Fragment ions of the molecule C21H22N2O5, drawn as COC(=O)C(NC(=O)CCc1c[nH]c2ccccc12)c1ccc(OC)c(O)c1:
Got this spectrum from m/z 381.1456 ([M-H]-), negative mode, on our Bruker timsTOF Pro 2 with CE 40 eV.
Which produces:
+++ >30%: 134.025 / 179.033 / 205.038 / 220.061
++ 5-30%: 134.038 / 136.040 / 142.066 / 178.049 / 180.042 / 187.085 / 194.046 / 204.030 / 366.122
+ <5%: 121.030 / 135.033 / 264.106
CCS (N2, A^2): 208.5
